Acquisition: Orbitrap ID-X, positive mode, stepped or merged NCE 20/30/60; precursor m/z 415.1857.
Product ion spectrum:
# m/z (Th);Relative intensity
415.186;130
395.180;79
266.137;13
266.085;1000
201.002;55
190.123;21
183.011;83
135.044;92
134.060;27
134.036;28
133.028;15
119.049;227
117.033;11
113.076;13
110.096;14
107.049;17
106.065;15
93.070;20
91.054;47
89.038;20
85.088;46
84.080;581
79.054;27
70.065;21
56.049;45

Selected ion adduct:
[M+H]+
Monoisotopic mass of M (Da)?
414.1789
Write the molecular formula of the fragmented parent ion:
C20H29F2N2O3S+
Main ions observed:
395.180 C20H28FN2O3S+; 266.085 C13H16NO3S+; 183.011 C8H7O3S+; 119.049 C8H7O+; 91.054 C7H7+; 85.088 C5H11N+; 84.080 C5H10N+; 56.049 C3H6N+
Label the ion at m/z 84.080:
C5H10N+
Which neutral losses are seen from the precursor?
FH (hydrogen fluoride) to 395.180
Is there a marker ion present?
84.080 = tetrahydropyridinium (piperidine type)
What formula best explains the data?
C20H28F2N2O3S
RDBE:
7
What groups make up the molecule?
amide; sulfonamide; benzene ring; piperidine
What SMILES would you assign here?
Cc1ccc(S(=O)(=O)N2CCCCC2)cc1C(=O)NCC1CCC(F)(F)CC1
